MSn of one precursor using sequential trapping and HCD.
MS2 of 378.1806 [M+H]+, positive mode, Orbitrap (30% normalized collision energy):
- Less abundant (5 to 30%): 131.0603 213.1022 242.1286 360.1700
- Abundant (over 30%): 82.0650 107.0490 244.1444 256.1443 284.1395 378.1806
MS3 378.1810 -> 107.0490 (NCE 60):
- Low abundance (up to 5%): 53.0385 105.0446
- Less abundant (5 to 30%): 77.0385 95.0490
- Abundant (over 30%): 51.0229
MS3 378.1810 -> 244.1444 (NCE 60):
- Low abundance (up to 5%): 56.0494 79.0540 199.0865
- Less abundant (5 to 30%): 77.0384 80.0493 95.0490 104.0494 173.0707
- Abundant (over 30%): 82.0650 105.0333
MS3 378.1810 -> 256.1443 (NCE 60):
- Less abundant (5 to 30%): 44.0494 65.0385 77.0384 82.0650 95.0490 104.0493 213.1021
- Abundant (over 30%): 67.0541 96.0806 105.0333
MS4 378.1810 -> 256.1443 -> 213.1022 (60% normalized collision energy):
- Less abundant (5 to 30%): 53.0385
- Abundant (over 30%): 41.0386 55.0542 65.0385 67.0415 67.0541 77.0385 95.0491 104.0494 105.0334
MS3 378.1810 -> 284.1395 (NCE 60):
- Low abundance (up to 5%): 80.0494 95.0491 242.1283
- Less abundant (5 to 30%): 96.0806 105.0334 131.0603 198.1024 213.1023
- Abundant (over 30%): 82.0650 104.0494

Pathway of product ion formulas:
C22H24N3O3+ -(C15H17N3O2)-> C7H7O+
C22H24N3O3+ -(C8H6O2)-> C14H18N3O+
C22H24N3O3+ -(C7H6O2)-> C15H18N3O+ -(C2H5N)-> C13H13N2O+
C22H24N3O3+ -(C6H6O)-> C16H18N3O2+
Formula	C22H23N3O3
Name	2-PHENOXY-1-{4-[(5-PHENYL-1,3,4-OXADIAZOL-2-YL)METHYL]PIPERIDIN-1-YL}ETHAN-1-ONE
Smiles	O=C(COc1ccccc1)N1CCC(Cc2nnc(-c3ccccc3)o2)CC1
